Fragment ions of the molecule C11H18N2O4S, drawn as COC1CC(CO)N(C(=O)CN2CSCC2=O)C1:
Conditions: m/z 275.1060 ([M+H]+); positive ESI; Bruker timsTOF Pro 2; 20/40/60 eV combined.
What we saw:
	80.050=45 C5H6N+
	82.066=174 C5H8N+
	88.022=991 C3H6NS+
	100.076=124 C5H10NO+
	114.092=310 C6H12NO+
	116.017=582 C4H6NOS+
	132.102=999 C6H14NO2+
	142.087=22 C7H12NO2+
	144.012=352 C5H6NO2S+
	144.103=74 C7H14NO2+
	257.096=973 C11H17N2O3S+
	275.107=140 C11H19N2O4S+
Ion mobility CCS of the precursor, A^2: 159.1
